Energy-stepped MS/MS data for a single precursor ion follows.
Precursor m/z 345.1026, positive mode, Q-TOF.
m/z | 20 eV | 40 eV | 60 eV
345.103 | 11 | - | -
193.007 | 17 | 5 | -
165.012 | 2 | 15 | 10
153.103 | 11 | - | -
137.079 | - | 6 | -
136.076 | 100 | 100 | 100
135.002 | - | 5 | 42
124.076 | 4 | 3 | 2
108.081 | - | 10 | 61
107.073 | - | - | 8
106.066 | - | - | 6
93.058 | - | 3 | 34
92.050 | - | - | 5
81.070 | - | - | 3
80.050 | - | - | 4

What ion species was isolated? [M+H]+. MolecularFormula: C16H16N4O3S. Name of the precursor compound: N-[(4,6-dimethyl-2-oxo-1,2-dihydropyridin-3-yl)methyl]-2-{4-oxo-3H,4H-thieno[2,3-d]pyrimidin-3-yl}acetamide. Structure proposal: Cc1cc(C)c(CNC(=O)Cn2cnc3sccc3c2=O)c(=O)[nH]1.
